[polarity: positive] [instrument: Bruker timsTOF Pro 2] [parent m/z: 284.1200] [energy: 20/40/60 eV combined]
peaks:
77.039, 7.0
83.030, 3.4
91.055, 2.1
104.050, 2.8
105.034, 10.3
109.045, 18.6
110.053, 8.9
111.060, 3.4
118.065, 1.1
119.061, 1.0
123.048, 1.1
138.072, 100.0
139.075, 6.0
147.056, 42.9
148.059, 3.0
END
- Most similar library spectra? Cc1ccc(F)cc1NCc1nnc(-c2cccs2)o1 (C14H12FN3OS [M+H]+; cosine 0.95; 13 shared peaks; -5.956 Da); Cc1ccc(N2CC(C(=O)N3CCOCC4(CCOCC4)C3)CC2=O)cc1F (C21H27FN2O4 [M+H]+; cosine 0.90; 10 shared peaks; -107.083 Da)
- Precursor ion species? [M+H]+
- Formulas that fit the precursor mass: C8H16ClF2N7 (+1.2 ppm), C16H14FN3O (+2.2 ppm), C12H20ClF2NO2 (-8.3 ppm); 22 CHNOPSFCl formulas within 10 ppm
- Proposed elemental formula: C16H14FN3O
- Major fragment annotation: 147.056 C8H7N2O+; 138.072 C8H9FN+; 109.045 C7H6F+
- Double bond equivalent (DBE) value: 11
- What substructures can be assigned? aniline nitrogen, benzene ring, aryl fluoride
- What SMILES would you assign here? Cc1ccc(NCc2nnc(-c3ccccc3)o2)cc1F
